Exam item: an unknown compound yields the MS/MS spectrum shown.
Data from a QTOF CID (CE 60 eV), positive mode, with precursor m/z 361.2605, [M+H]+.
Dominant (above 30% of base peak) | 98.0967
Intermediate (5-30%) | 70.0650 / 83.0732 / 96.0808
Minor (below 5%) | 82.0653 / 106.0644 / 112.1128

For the [M+H]+ case the neutral comes to 361.2605 - 1.0073 = 360.2532 Da.
We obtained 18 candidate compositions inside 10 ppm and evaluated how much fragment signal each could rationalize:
C20H32N4O2 +1.9 ppm, 100%
C25H32N2 -9.2 ppm, 100%
C16H28N10 +9.4 ppm, 100%
While C20H32N4O2 and C25H32N2 explain an equal share of the peaks, the assignment goes to C20H32N4O2 (+1.9 ppm, RDBE 7).
Observed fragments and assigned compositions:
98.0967 C6H12N+, loss of C14H21N3O2
96.0808 C6H10N+, loss of C14H23N3O2
83.0732 C5H9N+, loss of C15H24N3O2
70.0650 C4H8N+, loss of C16H25N3O2
Output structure CN1CCC(N2CCC(CCN(C)c3cccc(C(=O)O)n3)CC2)CC1, formula C20H32N4O2.
